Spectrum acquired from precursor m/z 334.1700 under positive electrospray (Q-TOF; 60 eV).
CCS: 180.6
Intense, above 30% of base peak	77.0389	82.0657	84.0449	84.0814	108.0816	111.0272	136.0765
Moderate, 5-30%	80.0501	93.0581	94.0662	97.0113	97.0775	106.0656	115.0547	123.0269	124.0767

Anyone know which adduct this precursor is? [M+H]+. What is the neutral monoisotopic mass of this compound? 333.1623. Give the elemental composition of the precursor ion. C16H24N5OS+. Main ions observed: 111.0272 C6H7S+, 84.0814 C5H10N+, 82.0657 C5H8N+. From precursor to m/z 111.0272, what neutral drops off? C10H17N5O. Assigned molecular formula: C16H23N5OS. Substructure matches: amide, secondary amine, piperidine, thiophene. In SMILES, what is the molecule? O=C(c1nnn(C2CCNCC2)c1C)N(C)CCc1cccs1.
